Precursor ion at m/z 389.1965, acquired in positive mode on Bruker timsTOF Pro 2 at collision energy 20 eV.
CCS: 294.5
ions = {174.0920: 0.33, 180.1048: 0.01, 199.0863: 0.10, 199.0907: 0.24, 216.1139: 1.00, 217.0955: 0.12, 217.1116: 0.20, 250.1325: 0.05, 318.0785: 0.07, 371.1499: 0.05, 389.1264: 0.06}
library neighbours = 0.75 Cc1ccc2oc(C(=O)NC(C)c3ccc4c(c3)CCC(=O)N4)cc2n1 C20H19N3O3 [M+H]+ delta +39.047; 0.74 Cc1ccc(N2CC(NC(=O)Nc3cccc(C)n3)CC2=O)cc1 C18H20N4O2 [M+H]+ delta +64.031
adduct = [M+H]+
formula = C23H24N4O2
fragments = 217.0955 C12H13N2O2+; 216.1139 C12H14N3O+; 199.0863 C12H11N2O+; 174.0920 C11H12NO+
name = 5-methyl-1-(4-methylphenyl)-N-[1-(2-oxo-1,2,3,4-tetrahydroquinolin-6-yl)ethyl]-1H-pyrazole-3-carboxamide
smiles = Cc1ccc(-n2nc(C(=O)NC(C)c3ccc4c(c3)CCC(=O)N4)cc2C)cc1
